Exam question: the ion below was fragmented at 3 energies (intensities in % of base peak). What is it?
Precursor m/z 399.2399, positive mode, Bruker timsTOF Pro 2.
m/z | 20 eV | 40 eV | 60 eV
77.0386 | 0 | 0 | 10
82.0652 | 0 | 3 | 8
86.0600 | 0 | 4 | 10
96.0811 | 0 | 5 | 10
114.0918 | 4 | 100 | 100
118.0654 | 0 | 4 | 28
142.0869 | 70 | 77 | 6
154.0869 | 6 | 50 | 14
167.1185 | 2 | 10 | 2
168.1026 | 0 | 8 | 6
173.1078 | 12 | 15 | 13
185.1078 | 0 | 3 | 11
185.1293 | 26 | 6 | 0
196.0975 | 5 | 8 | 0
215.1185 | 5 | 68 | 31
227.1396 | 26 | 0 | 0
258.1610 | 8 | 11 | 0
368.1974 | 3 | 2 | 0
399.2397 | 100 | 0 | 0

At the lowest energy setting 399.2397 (C22H31N4O3+) is the base peak; at the highest, 114.0918 (C6H12NO+) is.
Adduct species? [M+H]+. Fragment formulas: 258.1610 C15H20N3O+; 227.1396 C11H19N2O3+; 215.1185 C13H15N2O+; 185.1293 C9H17N2O2+; 185.1078 C12H13N2+; 173.1078 C11H13N2+; 154.0869 C8H12NO2+; 142.0869 C7H12NO2+. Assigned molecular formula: C22H30N4O3. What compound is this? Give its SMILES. CNC(=O)CCCCC(=O)N1CCOCC1c1c(C)nn(-c2ccccc2)c1C.
